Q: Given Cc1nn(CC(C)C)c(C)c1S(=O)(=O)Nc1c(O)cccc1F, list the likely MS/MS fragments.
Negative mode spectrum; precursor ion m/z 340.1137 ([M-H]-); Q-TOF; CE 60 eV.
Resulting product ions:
+++ [over 30%]	151.1248
++ [5 to 30%]	95.0617 [C5H7N2-] / 94.0538 [C5H6N2-]
+ [up to 5%]	149.1088 [C9H13N2-]
